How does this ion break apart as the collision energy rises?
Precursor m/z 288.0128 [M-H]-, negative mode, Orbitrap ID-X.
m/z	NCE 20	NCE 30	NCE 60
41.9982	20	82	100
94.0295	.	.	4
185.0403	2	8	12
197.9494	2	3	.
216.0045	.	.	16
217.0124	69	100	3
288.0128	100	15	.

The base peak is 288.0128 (C14H7FNO3S-) when the collision energy is low and 41.9982 (CNO-) when it is high.
Fragment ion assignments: 217.0124 C12H6FOS-; 216.0045 C12H5FOS-; 185.0403 C12H6FO-; 41.9982 CNO-
MolecularFormula: C14H8FNO3S
Which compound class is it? Organoheterocyclic compounds > Azolidines > Thiazolidines
Structure, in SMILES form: c1(-c2ccc(F)cc2)ccc(C=C2SC(=O)NC2=O)o1
